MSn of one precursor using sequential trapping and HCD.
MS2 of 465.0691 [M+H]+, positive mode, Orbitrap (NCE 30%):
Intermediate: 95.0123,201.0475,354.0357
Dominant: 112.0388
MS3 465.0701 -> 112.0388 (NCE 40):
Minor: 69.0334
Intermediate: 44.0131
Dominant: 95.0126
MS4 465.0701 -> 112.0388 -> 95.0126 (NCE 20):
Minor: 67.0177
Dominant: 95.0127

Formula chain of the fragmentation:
C22H17N4O4S2+ -(C17H11N3O2S2)-> C5H6NO2+ -(H3N)-> C5H3O2+
1. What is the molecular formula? C22H16N4O4S2
2. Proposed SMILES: O=C(NC(=S)Nc1cccc2c(NC(=S)NC(=O)c3ccco3)cccc12)c1ccco1
